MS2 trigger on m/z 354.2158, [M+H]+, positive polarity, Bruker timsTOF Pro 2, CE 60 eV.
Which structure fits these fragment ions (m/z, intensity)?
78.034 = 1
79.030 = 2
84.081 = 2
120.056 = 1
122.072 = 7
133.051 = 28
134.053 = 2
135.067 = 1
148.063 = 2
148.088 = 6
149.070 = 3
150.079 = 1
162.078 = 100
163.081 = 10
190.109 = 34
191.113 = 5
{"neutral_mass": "353.2076", "precursor_ion": "C17H24N9+", "formula": "C17H23N9", "rdbe": "11", "groups": "tertiary amine, aniline nitrogen, piperazine, pyrazole, pyrimidine", "smiles": "Cn1ncc2c(NCCCN3CCN(c4ncccn4)CC3)ncnc21"}
